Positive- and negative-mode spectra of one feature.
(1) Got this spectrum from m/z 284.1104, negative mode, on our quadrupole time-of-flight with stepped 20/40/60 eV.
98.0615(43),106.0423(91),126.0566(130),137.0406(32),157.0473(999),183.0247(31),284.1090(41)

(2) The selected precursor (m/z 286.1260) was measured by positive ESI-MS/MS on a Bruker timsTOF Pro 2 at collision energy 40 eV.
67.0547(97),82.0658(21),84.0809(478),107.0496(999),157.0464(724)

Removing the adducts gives 285.1177 from 284.1104 as [M-H]-; 285.1187 from 286.1260 as [M+H]+.
{"formula": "C14H17F2NO3", "fragments": "from the [M+H]+ precursor, 157.0464 C8H7F2O+, 107.0496 C7H7O+, 84.0809 C5H10N+, 67.0547 C5H7+", "smiles": "O=C(Cc1ccc(OC(F)F)cc1)NCC1(O)CCC1"}
